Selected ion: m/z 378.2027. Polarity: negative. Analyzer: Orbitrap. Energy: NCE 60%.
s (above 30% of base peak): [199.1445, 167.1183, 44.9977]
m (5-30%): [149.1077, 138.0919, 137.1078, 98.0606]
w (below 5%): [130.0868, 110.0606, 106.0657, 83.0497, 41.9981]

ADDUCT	[M+HCOO]-
CANDIDATE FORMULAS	C16H29F2N3S (-1.6 ppm), C13H27F4N3O2 (+1.7 ppm), C18H27N3O3 (-2.2 ppm), C11H24FN9O2 (+2.4 ppm); 8 CHNOPSFCl formulas within 5 ppm
FORMULA	C18H27N3O3
SMILES	COCC(C)NC(=O)C1CCCN(C(=O)Nc2cccc(C)c2)C1
